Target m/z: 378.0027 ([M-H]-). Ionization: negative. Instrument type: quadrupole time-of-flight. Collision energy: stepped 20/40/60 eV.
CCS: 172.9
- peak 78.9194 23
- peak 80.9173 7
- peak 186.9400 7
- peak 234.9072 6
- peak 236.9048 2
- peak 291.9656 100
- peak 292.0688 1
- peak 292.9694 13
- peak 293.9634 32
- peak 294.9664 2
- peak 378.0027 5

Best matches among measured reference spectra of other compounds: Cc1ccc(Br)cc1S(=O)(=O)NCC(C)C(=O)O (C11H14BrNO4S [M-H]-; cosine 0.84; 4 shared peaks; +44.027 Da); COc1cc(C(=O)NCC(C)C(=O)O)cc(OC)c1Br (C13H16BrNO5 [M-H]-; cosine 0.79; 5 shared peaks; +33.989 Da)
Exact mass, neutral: 379.0089
Formula: C13H18BrNO5S
Predicted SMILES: CCN(CC(C)C(=O)O)S(=O)(=O)c1ccc(Br)c(OC)c1
